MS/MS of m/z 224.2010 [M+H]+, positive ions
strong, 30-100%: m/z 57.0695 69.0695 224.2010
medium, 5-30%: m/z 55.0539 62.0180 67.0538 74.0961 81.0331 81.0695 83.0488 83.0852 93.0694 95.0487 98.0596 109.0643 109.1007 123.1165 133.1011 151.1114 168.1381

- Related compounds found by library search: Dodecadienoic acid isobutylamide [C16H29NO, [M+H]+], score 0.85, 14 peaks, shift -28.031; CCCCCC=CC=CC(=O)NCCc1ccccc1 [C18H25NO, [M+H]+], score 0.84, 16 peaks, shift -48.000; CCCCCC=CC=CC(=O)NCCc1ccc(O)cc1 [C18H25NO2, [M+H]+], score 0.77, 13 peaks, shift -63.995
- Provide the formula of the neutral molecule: C14H25NO
- Annotate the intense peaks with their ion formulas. 168.1381 C10H18NO+, 151.1114 C10H15O+, 95.0487 C6H7O+, 81.0695 C6H9+, 81.0331 C5H5O+, 69.0695 C5H9+, 67.0538 C5H7+, 57.0695 C4H9+
- Biosynthetic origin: Fatty acids; Fatty amides; N-acyl amines
- Compound: Pellitorine
- SMILES: CCCCCC=CC=CC(=O)NCC(C)C
- Instrument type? Orbitrap ID-X
- Energy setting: NCE 30
